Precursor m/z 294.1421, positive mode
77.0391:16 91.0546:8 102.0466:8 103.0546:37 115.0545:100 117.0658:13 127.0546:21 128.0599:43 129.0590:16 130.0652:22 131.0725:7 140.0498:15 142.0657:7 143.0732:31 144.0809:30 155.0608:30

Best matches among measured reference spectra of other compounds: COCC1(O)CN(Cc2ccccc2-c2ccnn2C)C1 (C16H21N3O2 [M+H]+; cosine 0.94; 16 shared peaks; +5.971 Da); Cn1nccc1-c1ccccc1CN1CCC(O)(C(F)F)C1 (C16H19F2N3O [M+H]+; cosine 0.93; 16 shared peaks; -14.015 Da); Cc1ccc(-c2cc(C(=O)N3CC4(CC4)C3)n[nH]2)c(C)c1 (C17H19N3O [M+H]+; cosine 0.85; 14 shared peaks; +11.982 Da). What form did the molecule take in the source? [M+H]+. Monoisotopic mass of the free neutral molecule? 293.1340. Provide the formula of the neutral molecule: C15H17F2N3O. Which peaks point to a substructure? 91.0546 = benzyl/tropylium; 77.0391 = phenyl. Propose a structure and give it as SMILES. Cn1nccc1-c1ccccc1CN1CC(O)(C(F)F)C1. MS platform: Bruker timsTOF Pro 2. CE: 60 eV.
